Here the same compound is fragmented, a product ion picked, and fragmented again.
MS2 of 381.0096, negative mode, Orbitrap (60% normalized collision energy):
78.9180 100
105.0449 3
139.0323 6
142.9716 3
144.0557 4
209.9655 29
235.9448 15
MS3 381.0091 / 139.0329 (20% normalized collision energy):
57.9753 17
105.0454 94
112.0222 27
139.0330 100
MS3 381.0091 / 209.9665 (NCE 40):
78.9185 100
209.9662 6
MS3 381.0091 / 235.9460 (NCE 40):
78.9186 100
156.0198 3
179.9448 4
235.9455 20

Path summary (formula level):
C16H10BrN6O-, minus C9H5N3O gives C7H5BrN3-
C16H10BrN6O-, minus C8H7N3 gives C8H3BrN3O-
Adduct	[M-H]-
Formula	C16H11BrN6O
Smiles	O=C(Nc1n[nH]c2cc(Br)ccc12)c1cc(-c2cccnc2)n[nH]1
